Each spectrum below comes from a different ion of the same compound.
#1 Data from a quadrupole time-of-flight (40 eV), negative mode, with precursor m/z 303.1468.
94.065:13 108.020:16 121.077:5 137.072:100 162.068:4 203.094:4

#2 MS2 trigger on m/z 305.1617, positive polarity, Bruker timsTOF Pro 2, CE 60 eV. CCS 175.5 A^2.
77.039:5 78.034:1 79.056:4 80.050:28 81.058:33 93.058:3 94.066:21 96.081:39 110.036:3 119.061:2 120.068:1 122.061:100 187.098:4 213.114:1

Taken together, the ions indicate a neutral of 304.1541 from 303.1468 as [M-H]-; 304.1544 from 305.1617 as [M+H]+.
1. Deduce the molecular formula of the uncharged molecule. C15H20N4O3
2. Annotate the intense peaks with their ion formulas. from the [M+H]+ precursor, 122.061 C7H8NO+, 96.081 C6H10N+, 94.066 C6H8N+, 81.058 C5H7N+, 80.050 C5H6N+
3. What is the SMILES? CCCC(C(=O)O)n1ccc(NC(=O)c2ccc(C)n2C)n1
